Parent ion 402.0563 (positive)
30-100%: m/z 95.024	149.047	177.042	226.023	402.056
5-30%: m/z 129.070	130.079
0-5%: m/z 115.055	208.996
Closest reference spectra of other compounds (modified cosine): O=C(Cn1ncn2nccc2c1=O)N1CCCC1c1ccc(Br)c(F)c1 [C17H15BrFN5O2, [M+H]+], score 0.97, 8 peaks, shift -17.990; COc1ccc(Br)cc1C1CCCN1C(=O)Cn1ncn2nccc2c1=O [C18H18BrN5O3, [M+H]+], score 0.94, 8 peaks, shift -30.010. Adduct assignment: [M+H]+. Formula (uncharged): C17H16BrN5O2. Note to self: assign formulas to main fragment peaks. 226.023 C10H13BrN+, 177.042 C7H5N4O2+, 149.047 C6H5N4O+, 130.079 C10H10+, 129.070 C10H9+. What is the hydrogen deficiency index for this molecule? 12. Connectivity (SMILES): O=C(Cn1ncn2nccc2c1=O)N1CCCC1c1ccccc1Br. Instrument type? Bruker timsTOF Pro 2. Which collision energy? stepped 20/40/60 eV. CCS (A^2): 178.4.
